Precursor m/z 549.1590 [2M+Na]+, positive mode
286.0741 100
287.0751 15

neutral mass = 263.0841
formula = C11H13N5OS
rdbe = 8
instrument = Bruker timsTOF Pro 2
collision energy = 20 eV
ccs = 223.4
